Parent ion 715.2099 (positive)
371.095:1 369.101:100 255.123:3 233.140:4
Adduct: [2M+Na]+
Formula: C16H18N4O3S
Precursor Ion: C32H36N8NaO6S2+
Rdbe: 10
Instrument: Bruker timsTOF Pro 2
Collision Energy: 60 eV
Ccs: 256.4
